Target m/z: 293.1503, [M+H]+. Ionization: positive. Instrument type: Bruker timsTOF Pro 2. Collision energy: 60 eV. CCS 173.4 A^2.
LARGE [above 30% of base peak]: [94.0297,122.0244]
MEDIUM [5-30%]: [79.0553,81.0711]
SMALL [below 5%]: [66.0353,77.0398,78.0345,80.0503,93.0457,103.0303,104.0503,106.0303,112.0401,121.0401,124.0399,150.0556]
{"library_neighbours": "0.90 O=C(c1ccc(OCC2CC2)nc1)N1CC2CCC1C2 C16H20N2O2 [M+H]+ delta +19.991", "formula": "C15H20N2O4", "smiles": "CCOc1ncccc1C(=O)NC1CCC(C(=O)O)CC1", "name": "4-(2-ethoxypyridine-3-amido)cyclohexane-1-carboxylic acid"}
